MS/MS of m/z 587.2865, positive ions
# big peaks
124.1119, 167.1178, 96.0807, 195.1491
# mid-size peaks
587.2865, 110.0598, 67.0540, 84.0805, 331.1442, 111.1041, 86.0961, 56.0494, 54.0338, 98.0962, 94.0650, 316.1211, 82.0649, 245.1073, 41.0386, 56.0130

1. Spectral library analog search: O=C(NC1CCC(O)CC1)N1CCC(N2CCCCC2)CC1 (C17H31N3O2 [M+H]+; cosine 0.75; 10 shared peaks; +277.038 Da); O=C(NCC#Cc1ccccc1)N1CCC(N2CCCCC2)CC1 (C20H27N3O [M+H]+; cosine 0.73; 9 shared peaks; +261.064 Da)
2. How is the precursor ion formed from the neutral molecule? [M+H]+
3. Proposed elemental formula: C33H38N4O6
4. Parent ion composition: C33H39N4O6+
5. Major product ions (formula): 331.1442 C21H19N2O2+; 195.1491 C11H19N2O+; 167.1178 C9H15N2O+; 124.1119 C8H14N+; 110.0598 C6H8NO+; 96.0807 C6H10N+; 84.0805 C5H10N+; 67.0540 C5H7+
6. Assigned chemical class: Alkaloids and derivatives > Camptothecins
7. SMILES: CCc1c2c(nc3ccc(OC(=O)N4CCC(N5CCCCC5)CC4)cc13)-c1cc3c(c(=O)n1C2)COC(=O)C3(O)CC
8. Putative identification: irinotecan
9. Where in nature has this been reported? Taiwanofungus camphoratus, Glycyrrhiza glabra
10. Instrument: Orbitrap ID-X, MSn scans merged into one pseudo-MS2
11. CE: NCE 20/40/45/60 merged
